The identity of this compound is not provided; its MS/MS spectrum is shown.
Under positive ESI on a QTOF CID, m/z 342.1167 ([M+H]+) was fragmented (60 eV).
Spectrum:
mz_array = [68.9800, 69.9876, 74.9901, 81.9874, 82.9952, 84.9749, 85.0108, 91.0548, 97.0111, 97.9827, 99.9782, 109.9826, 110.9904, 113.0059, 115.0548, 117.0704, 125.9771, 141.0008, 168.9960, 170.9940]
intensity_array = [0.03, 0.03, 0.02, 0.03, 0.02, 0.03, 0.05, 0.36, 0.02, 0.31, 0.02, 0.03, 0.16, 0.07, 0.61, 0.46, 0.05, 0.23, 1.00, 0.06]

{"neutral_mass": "341.1086", "formula": "C19H19NO3S", "smiles": "COC(=O)c1ccc(C(=O)N(C2CC2)C2Cc3ccccc3C2)s1"}
